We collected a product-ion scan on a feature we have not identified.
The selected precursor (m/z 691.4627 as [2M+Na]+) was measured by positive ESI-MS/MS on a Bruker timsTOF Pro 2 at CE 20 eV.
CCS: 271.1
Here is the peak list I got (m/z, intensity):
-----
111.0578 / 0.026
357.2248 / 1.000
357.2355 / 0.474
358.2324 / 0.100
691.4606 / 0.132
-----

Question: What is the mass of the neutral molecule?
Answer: 334.2369
Question: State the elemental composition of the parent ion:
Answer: C36H60N8NaO4+
Question: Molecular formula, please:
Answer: C18H30N4O2
Question: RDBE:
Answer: 6
Question: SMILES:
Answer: Cc1ocnc1CNC(=O)NCC1(N2CCCCC2)CCCCC1
